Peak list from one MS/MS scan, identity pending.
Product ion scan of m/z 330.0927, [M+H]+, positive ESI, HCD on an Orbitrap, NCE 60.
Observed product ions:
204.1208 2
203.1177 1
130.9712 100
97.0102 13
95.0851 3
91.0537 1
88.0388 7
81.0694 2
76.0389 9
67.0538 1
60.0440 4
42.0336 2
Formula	C15H20ClNO3S
Smiles	CC(=O)N(CC(=O)O)CC1(c2ccc(Cl)s2)CCCCC1
